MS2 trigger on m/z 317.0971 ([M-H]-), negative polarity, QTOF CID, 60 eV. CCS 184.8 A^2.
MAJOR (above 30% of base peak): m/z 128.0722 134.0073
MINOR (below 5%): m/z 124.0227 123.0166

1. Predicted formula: C16H18N2O3S
2. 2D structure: O=C(CCc1nc2ccccc2s1)NC1(C(=O)O)CCCC1
